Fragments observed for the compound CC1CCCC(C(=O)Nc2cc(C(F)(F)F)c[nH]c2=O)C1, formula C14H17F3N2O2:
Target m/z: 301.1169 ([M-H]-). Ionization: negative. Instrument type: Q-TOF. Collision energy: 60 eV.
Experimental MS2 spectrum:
data = [(89.0149, 4, "C5HN2-"), (89.9982, 8, "C5NO-"), (117.0090, 5, "C6HN2O-"), (137.0146, 7), (148.0249, 9, "C5H3F3N2-"), (157.0218, 100, "C6H3F2N2O-"), (176.0214, 2, "C6H3F3N2O-"), (177.0283, 28, "C6H4F3N2O-")]
Collision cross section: 171.8
